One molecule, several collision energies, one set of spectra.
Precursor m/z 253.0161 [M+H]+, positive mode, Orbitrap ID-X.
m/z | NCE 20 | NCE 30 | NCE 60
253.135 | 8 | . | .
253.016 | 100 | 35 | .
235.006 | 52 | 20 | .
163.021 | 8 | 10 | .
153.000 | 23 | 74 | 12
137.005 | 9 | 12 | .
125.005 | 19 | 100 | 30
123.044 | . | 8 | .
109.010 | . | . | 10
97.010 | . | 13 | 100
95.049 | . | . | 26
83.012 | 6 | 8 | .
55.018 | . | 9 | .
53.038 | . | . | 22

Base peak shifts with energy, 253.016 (C11H9O5S+) first, then 97.010 (C5H5S+) at the top of the ramp.
{"formula": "C11H8O5S", "smiles": "O=C(O)c1ccoc1S(=O)(=O)c1ccccc1"}
